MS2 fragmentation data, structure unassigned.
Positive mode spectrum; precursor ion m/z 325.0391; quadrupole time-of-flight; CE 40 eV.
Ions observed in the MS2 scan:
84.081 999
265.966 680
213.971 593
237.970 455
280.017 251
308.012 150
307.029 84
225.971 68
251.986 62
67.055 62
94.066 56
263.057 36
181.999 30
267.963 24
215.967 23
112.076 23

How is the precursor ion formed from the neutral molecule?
[M+H]+
Theoretical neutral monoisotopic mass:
324.0311
Q: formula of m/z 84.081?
C5H10N+
Loss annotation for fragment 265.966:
C3H9N
Give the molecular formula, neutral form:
C12H12ClF3N2OS
Rings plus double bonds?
6
Proposed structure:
O=C1NCCCCC1Sc1ncc(C(F)(F)F)cc1Cl
